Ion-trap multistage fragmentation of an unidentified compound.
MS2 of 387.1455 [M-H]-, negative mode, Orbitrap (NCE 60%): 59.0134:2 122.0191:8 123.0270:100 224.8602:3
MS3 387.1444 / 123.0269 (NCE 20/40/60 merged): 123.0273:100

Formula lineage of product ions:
C22H27O2S2-, minus C15H20O2S gives C7H7S-
1. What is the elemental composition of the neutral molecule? C22H28O2S2
2. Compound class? Fatty acids and conjugates
3. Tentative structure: O=C(O)CCCCC(CCSCc1ccccc1)SCc1ccccc1
